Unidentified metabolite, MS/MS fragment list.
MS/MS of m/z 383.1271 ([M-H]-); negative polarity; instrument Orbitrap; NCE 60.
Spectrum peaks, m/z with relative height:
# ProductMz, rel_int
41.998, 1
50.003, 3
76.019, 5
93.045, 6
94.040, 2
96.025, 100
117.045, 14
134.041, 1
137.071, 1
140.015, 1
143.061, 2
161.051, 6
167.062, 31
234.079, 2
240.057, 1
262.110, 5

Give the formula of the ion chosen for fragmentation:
C18H16FN6O3-
Major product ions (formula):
161.051 C9H6FN2-, 117.045 C7H5N2-, 96.025 C5H3FN-
If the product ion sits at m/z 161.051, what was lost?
C9H10N4O3
Identify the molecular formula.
C18H17FN6O3
How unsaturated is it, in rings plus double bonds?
13
Molecular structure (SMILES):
O=C(c1cncc(F)c1)N(CC)CCc1cn(-c2cncc(C(=O)O)c2)nn1
